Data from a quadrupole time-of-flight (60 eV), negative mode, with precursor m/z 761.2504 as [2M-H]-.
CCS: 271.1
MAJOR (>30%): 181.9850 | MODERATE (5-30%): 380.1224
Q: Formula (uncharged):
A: C16H23N5O2S2
Q: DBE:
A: 8
Q: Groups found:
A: tertiary amine; urea; morpholine; thiophene
Q: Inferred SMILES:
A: CC(C)CN1CCOC(CNC(=O)Nc2nnc(-c3ccsc3)s2)C1
